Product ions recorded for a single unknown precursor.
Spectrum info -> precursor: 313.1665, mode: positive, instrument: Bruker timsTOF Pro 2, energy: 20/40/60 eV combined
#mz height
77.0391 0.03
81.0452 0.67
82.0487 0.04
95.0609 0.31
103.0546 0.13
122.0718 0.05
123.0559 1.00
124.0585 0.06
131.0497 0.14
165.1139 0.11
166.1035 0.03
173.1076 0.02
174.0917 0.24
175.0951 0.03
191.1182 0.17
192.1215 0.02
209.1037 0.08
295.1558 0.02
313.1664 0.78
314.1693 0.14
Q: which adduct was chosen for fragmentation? [M+H]+
State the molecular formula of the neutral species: C17H20N4O2
Can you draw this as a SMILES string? O=C1CC(c2ccccc2)N(C(=O)CCc2c[nH]cn2)CCN1
